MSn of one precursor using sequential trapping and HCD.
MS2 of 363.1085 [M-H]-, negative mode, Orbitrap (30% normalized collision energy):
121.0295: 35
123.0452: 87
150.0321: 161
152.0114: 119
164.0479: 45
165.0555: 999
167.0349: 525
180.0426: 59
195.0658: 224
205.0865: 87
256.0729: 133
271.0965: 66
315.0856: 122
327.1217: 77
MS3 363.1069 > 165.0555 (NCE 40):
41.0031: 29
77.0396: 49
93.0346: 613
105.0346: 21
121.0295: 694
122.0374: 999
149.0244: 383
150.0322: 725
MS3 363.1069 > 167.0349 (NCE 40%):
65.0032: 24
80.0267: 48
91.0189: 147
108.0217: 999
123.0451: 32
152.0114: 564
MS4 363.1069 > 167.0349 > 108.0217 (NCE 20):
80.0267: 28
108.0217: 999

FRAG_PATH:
C18H19O8- -(C9H10O5)-> C9H9O3-
C18H19O8- -(C10H12O4)-> C8H7O4- -(C2H3O2)-> C6H4O2-
FORMULA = C18H20O8
SMILES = COc1cc(C(=O)O)ccc1Oc1ccc(C(O)C(O)CO)cc1OC
